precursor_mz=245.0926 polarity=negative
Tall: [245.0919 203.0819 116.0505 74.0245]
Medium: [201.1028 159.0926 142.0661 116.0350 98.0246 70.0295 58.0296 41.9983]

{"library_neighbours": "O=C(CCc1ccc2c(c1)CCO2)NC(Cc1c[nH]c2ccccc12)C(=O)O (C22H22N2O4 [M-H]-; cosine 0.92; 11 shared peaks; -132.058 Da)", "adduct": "[M-H]-", "neutral_mass": "246.1004", "formula": "C13H14N2O3", "neutral_losses": "C2H2O (ketene) to 203.0819", "class": "Organic acids and derivatives > Carboxylic acids and derivatives > Amino acids, peptides, and analogues", "smiles": "CC(=O)NC(Cc1c[nH]c2ccccc12)C(=O)O", "name": "N-Acetyl-DL-tryptophan", "instrument": "Orbitrap ID-X, MSn scans merged into one pseudo-MS2", "collision_energy": "merged NCE 20/30/40/60"}
